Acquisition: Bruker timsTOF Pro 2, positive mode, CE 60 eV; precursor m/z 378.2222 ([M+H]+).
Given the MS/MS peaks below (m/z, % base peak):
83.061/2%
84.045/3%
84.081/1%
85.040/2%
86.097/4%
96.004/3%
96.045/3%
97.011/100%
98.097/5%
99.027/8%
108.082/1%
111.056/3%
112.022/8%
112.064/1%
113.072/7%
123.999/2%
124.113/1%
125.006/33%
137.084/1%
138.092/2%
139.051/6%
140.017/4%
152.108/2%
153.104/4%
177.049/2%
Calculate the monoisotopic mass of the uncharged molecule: 377.2137. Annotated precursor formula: C20H32N3O2S+. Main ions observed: 125.006 C6H5OS+; 113.072 C5H9N2O+; 112.022 C5H6NS+; 99.027 C5H7S+; 97.011 C5H5S+. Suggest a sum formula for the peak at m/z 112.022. C5H6NS+. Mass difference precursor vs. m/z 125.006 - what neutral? C14H27N3O. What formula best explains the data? C20H31N3O2S. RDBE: 7. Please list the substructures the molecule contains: amide, lactam, tertiary amine, piperidine, thiophene. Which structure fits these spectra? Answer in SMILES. CC(C)(C)C1NC(=O)CCC1NC(=O)c1ccc(CN2CCCCC2)s1.
